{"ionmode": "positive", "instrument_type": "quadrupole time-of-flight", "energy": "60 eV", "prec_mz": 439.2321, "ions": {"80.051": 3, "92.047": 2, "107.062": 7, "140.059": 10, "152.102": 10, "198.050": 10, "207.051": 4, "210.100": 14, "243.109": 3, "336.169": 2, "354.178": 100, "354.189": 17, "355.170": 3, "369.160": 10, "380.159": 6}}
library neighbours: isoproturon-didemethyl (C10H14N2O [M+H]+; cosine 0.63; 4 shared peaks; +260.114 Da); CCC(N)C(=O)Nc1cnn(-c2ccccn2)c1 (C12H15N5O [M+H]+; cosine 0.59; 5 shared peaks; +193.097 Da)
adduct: [M+Na]+
neutral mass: 416.2424
candidate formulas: C22H32N4O4 (+1.3 ppm), C25H31F3N2 (-2.5 ppm), C16H34F2N4O6 (-4.2 ppm); 71 CHNOPSFCl formulas within 10 ppm
formula: C22H32N4O4
fragments: 380.159 C19H23N3NaO4+, 354.178 C18H25N3NaO3+, 107.062 C6H7N2+
name: N3-{3-[2-oxo-2-(pyrrolidin-1-yl)ethoxy]phenyl}-N1-(propan-2-yl)piperidine-1,3-dicarboxamide
smiles: CC(C)NC(=O)N1CCCC(C(=O)Nc2cccc(OCC(=O)N3CCCC3)c2)C1
